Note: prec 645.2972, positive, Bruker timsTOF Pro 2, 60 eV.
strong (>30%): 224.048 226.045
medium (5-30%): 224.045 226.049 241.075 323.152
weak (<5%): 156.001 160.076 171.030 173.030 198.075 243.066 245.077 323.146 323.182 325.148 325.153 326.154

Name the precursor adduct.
[2M+H]+
Chemical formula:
C17H23ClN2O2
Count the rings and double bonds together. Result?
7
Translate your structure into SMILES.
CCCC(=O)Nc1ccc(Cl)c(C(=O)NC2CCCCC2)c1
Name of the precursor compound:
5-butanamido-2-chloro-N-cyclohexylbenzamide
